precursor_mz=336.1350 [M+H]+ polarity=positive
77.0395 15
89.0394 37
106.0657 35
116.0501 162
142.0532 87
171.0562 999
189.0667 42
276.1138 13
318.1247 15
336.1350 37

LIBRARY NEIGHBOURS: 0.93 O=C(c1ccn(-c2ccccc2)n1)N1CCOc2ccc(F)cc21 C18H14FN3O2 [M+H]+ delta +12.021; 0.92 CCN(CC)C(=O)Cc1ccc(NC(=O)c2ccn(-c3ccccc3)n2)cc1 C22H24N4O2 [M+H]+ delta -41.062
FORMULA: C19H17N3O3
SMILES: O=C(O)CCc1ccc(NC(=O)c2ccn(-c3ccccc3)n2)cc1
NAME: 3-[4-(1-phenyl-1H-pyrazole-3-amido)phenyl]propanoic acid
INSTRUMENT: Bruker timsTOF Pro 2
COLLISION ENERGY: 20/40/60 eV combined
CCS: 188.3
